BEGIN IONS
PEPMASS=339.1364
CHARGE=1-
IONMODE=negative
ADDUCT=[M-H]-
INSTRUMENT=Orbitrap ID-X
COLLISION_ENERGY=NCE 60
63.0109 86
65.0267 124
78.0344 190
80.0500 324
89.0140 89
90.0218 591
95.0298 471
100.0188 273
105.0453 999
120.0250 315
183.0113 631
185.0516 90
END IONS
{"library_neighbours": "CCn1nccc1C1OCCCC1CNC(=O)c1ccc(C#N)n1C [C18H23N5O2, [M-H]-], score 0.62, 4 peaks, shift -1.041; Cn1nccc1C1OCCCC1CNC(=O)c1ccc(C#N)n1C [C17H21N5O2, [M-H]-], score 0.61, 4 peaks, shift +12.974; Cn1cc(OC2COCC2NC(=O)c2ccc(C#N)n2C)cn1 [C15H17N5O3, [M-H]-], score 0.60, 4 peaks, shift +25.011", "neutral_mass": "340.1448", "candidate_formulas": "C16H21FN2O5 (+0.7 ppm), C9H21FN8O3S (-1.4 ppm), C19H26ClFS (+2.6 ppm), C17H17FN6O (-3.3 ppm), C19H20N2O4 (+4.0 ppm); 30 CHNOPSFCl formulas within 5 ppm", "formula": "C17H17FN6O", "groups": "amide, benzene ring, pyrazole, aryl fluoride", "smiles": "c1cc(C(C(=O)NC2CC2)n2cc(-c3cnn(C)c3)nn2)ccc1F"}
